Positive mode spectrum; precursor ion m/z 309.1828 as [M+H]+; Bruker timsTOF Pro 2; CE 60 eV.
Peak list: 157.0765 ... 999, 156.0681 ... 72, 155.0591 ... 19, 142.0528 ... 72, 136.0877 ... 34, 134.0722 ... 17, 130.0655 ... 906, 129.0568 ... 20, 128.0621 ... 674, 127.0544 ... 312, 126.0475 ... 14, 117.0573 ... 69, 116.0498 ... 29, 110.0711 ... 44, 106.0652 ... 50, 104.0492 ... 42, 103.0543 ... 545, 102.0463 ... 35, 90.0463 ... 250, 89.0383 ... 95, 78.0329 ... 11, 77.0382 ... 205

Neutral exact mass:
308.1749
Calculated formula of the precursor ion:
C17H21N6+
Top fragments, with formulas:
157.0765 C10H9N2+; 130.0655 C9H8N+; 128.0621 C10H8+
Label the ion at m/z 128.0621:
C10H8+
Mass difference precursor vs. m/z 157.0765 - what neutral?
C7H12N4
Is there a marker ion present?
77.0382 = phenyl
MolecularFormula:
C17H20N6
Count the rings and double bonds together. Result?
11
Groups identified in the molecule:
secondary amine; benzene ring; pyrazole
Predicted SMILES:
Cc1nc2n(n1)CC(NCc1ccc(-n3cccn3)cc1)CC2
Compound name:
2-methyl-N-{[4-(1H-pyrazol-1-yl)phenyl]methyl}-5H,6H,7H,8H-[1,2,4]triazolo[1,5-a]pyridin-6-amine
